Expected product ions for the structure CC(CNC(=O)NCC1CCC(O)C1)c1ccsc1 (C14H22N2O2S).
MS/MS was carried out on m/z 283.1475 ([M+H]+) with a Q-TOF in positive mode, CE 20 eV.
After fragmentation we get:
81.070;11 [C6H9+]
97.012;6 [C5H5S+]
98.097;20 [C6H12N+]
116.108;44 [C6H14NO+]
124.076;4 [C7H10NO+]
125.043;81 [C7H9S+]
142.069;100 [C7H12NS+]
265.137;52 [C14H21N2OS+]
267.133;4
283.147;29 [C14H23N2O2S+]
